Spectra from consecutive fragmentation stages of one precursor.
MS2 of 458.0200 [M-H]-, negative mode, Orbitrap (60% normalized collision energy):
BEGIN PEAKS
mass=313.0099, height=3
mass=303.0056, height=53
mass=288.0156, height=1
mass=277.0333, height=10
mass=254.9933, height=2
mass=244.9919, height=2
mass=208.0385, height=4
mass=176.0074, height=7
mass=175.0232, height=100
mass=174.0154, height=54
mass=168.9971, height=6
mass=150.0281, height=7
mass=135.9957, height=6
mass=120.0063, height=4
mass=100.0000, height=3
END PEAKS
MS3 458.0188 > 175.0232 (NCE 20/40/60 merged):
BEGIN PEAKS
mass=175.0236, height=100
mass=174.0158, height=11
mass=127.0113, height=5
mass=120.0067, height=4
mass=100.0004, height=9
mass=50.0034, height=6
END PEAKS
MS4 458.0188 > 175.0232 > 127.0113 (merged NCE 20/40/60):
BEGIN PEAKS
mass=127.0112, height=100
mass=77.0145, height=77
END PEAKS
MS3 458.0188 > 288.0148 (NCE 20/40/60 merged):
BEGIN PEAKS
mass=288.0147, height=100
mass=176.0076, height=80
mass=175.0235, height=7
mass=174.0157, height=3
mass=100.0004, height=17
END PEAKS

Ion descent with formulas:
C18H10Cl2F4N5O- -(C13H8Cl2FNO)-> C5H2F3N4- -(FHN2)-> C5HF2N2-
Q: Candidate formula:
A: C18H11Cl2F4N5O
Q: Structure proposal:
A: O=C(NC(=Nc1cc(C(F)(F)F)[nH]n1)Nc1cc(F)cc(Cl)c1)c1cccc(Cl)c1
Q: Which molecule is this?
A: Parimifasor
